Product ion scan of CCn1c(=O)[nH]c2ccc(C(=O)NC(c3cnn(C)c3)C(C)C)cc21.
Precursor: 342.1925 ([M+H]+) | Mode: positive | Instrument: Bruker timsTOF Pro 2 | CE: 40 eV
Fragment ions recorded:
83.061 66 C4H7N2+
95.061 738 C5H7N2+
96.082 85
109.077 105
110.097 42
122.085 21 C7H10N2+
137.108 999 C8H13N2+
161.071 56 C9H9N2O+
189.066 178 C10H9N2O2+
CCS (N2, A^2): 196.9
